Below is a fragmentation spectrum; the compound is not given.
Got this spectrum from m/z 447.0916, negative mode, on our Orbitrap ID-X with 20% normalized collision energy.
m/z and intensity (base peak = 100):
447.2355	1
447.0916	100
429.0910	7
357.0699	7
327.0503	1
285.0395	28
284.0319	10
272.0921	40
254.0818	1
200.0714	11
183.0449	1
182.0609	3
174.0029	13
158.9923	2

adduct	[M-H]-
formula	C21H20O11
class	Flavonoids / Flavonoid glycosides
name	Astragalin
smiles	O=c1c(OC2OC(CO)C(O)C(O)C2O)c(-c2ccc(O)cc2)oc2cc(O)cc(O)c12
